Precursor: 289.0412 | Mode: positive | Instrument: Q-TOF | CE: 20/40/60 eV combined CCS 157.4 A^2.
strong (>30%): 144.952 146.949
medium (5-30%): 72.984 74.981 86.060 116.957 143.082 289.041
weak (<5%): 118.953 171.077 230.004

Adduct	[M+H]+
Neutral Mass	288.0335
Precursor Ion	C11H14ClN2O3S+
Fragments	171.077 C7H11N2O3+, 144.952 C5H2ClOS+, 143.082 C6H11N2O2+, 116.957 C4H2ClS+, 86.060 C4H8NO+
Formula	C11H13ClN2O3S
Rdbe	6
Groups	amide, morpholine, thiophene, aryl chloride
Smiles	O=C(NC)C1CN(C(=O)c2ccc(Cl)s2)CCO1
